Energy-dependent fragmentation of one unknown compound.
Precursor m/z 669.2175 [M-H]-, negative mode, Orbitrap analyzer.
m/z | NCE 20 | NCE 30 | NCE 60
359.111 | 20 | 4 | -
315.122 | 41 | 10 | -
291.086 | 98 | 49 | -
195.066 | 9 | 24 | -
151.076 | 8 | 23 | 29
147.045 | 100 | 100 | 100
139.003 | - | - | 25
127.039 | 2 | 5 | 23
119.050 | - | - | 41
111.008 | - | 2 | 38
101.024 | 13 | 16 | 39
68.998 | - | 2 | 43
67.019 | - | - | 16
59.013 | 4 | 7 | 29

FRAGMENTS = 359.111 C19H19O7-; 315.122 C18H19O5-; 291.086 C15H15O6-; 195.066 C10H11O4-; 151.076 C9H11O2-; 147.045 C9H7O2-; 139.003 C6H3O4-; 127.039 C6H7O3-
FORMULA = C34H38O14
SMILES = C(=CC(=O)OCC=C1C(OC2OC(CO)C(O)C(O)C2O)OC=C(C(=O)OC)C1CC(=O)OCCc1ccc(O)cc1)c1ccccc1
